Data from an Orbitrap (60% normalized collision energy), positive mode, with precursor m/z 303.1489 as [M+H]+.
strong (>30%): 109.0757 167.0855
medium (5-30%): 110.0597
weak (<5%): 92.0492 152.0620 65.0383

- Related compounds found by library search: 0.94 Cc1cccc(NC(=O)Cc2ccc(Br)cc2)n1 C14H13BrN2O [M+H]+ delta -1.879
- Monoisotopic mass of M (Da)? 302.1419
- Top-ranked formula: C20H18N2O
- What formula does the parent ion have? C20H19N2O+
- Assign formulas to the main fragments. 167.0855 C13H11+, 109.0757 C6H9N2+, 92.0492 C6H6N+
- Any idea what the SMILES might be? Cc1ccc(NC(=O)Cc2ccc(-c3ccccc3)cc2)nc1
- Molecule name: 2-[1,1'-biphenyl]-4-yl-N-(5-methyl-2-pyridinyl)acetamide
